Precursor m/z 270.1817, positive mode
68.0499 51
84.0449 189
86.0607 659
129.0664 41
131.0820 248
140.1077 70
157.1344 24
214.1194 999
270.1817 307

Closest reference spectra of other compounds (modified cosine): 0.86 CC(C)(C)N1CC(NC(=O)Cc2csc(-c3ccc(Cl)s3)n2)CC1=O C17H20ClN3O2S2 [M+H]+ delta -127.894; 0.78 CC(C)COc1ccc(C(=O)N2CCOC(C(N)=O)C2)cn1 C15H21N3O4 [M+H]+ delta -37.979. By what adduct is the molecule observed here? [M+H]+. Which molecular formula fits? C13H23N3O3. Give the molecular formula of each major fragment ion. 214.1194 C9H16N3O3+, 140.1077 C8H14NO+, 131.0820 C5H11N2O2+, 129.0664 C5H9N2O2+, 86.0607 C4H8NO+, 84.0449 C4H6NO+, 68.0499 C4H6N+. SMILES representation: CC(C)(C)N1CC(NC(=O)C2CC(O)CN2)CC1=O. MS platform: Bruker timsTOF Pro 2. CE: stepped 20/40/60 eV. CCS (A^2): 164.3.
